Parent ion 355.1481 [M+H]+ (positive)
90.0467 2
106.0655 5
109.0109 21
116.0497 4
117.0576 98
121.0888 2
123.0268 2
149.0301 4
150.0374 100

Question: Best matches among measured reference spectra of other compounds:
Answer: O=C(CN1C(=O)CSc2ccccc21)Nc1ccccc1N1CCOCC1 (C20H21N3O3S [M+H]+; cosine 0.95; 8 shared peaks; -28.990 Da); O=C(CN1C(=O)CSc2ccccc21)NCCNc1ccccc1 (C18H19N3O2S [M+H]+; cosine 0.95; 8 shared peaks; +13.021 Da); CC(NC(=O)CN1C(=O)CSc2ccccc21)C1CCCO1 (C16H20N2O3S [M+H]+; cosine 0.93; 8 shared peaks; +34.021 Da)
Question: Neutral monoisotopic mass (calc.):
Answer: 354.1402
Question: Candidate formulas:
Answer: C20H22N2O2S (+1.8 ppm), C18H24FO4P (+3.4 ppm), C12H27ClN6S2 (-5.3 ppm), C12H21ClF2N6O2 (+7.2 ppm), C9H19F5N6O3 (-8.6 ppm); 80 CHNOPSFCl formulas within 10 ppm
Question: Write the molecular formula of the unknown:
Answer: C20H22N2O2S
Question: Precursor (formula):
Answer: C20H23N2O2S+
Question: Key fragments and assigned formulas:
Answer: 150.0374 C8H8NS+; 117.0576 C8H7N+; 109.0109 C6H5S+
Question: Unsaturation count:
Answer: 11
Question: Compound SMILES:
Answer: CCN(C(=O)CN1C(=O)CSc2ccccc21)c1cc(C)ccc1C
Question: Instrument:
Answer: Bruker timsTOF Pro 2
Question: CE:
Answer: 60 eV
Question: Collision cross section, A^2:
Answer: 175.6
